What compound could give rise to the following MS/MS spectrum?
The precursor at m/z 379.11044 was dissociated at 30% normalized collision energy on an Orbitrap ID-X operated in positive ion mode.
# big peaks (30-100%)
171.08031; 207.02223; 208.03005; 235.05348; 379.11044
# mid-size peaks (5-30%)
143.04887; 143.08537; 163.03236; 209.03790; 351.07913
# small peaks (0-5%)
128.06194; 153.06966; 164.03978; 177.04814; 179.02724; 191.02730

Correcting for [M+H]+, the parent compound comes out at 379.11044 - 1.0073 = 378.1032 Da.
A 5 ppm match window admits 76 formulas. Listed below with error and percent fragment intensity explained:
C16H19ClN6OS +0.5 ppm, 100%
C13H14N8O6 -1.2 ppm, 100%
C21H18N2O3S -1.7 ppm, 100%
The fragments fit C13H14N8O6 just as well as C21H18N2O3S, but the true formula is C21H18N2O3S (-1.7 ppm, RDBE 14).
My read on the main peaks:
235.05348 C11H11N2O2S+, loss of C10H8O
209.03790 C9H9N2O2S+, loss of C12H10O
208.03005 C9H8N2O2S+, loss of C12H11O
207.02223 C9H7N2O2S+, loss of C12H12O
171.08031 C12H11O+, loss of C9H8N2O2S
163.03236 C8H7N2S+, loss of C13H12O3
143.08537 C11H11+, loss of C10H8N2O3S
143.04887 C10H7O+, loss of C11H12N2O2S
For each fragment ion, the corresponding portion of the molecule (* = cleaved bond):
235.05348 *CCSc1nc2ccccc2n1CC(=O)O
209.03790 *Sc1nc2ccccc2n1CC(=O)O
208.03005 *Sc1nc2ccccc2n1CC(=O)O
207.02223 *Sc1nc2ccccc2n1CC(=O)O
The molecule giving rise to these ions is O=C(O)Cn1c(SCCOc2cccc3ccccc23)nc2ccccc21 (C21H18N2O3S).
